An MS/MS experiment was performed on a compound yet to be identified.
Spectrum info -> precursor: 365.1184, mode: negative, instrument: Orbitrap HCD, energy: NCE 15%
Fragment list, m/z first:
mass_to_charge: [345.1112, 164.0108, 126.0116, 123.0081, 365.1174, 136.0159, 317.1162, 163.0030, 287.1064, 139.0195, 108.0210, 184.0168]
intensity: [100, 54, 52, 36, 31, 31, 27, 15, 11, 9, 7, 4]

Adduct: [M-H]-
Neutral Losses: FH (hydrogen fluoride) to 345.1112
Formula: C22H19FO4
Smiles: Cc1ccccc1-c1cccc(COc2ccc(OCC(=O)O)c(F)c2)c1
